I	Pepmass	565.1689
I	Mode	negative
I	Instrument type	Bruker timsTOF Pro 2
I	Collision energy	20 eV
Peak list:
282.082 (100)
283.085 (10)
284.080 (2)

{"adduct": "[2M-H]-", "formula": "C13H17NO4S"}
